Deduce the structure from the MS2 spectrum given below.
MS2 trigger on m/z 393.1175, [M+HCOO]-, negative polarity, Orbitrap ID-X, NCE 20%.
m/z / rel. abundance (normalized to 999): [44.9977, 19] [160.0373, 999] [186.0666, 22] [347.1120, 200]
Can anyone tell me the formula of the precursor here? C18H16F3N4O3-
Can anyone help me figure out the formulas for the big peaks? 347.1120 C17H14F3N4O-; 160.0373 C7H5F3N-
Any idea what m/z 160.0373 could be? C7H5F3N-
Top-ranked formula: C17H15F3N4O
Inferred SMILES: N(C(=O)Nc1ccc2c(c1)nc(C)n2C)c1cccc(C(F)(F)F)c1
